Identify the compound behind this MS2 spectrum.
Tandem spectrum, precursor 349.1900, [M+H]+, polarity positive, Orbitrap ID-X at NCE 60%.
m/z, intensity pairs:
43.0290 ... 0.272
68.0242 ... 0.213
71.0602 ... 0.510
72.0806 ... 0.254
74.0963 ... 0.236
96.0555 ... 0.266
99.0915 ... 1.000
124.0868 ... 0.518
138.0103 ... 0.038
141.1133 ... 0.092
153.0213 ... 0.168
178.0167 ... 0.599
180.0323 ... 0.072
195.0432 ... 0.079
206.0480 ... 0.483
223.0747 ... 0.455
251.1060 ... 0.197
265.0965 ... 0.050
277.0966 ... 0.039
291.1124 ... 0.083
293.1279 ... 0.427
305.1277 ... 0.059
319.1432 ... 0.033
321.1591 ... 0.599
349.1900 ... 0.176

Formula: C17H25ClN6. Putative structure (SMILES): N(c1ccc(Cl)cc1)c1nc(N(CC)CC)nc(N(CC)CC)n1.
